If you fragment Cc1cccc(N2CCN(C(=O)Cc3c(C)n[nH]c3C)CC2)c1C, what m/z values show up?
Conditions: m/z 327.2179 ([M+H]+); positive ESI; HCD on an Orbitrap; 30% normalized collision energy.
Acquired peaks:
{"peaks": [[109.0757, 55], [144.1381, 12], [148.1120, 7], [188.1070, 7], [191.1543, 100], [206.1286, 11], [284.1764, 10], [327.2191, 18]]}
